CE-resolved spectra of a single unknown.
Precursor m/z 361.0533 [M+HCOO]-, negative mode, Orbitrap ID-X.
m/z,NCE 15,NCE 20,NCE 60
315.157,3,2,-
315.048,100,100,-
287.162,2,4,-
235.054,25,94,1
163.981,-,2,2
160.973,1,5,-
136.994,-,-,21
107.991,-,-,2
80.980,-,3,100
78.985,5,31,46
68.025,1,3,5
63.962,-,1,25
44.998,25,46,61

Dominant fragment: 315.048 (C12H15N2O4S2-) at low energy, 80.980 (C4HS-) at high energy.
- Note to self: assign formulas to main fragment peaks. 315.048 C12H15N2O4S2-; 235.054 C11H11N2O2S-; 136.994 C6H3NOS-; 80.980 C4HS-; 78.985 CH3O2S-; 63.962 O2S-
- What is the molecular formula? C12H16N2O4S2
- Predicted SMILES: CS(=O)(=O)c1cc(C(=O)NCC(=O)N2CCCC2)cs1
